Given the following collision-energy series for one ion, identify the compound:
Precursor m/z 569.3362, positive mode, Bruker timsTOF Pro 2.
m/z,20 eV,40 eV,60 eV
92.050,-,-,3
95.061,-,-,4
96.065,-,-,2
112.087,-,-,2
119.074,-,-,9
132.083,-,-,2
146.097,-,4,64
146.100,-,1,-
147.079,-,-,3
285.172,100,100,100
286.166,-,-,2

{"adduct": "[2M+H]+", "fragments": "285.172 C16H21N4O+; 146.097 C10H12N+", "formula": "C16H20N4O", "smiles": "O=C(NCCc1cn[nH]c1)C1(c2cccnc2)CCCC1"}
